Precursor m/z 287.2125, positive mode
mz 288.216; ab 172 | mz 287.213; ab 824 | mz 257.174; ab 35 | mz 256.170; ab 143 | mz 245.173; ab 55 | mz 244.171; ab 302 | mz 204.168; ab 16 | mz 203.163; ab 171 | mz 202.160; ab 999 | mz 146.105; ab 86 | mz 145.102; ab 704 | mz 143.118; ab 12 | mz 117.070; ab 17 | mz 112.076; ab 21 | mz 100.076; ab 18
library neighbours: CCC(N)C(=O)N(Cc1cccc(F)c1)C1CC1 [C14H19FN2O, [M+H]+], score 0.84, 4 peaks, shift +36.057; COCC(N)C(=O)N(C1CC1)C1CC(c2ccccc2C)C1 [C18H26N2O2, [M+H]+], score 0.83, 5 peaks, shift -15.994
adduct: [M+H]+
formula: C18H26N2O
smiles: CNCCC(=O)N(C1CC1)C1CC(c2ccccc2C)C1
instrument: Bruker timsTOF Pro 2
collision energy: 20 eV
ccs: 179.6
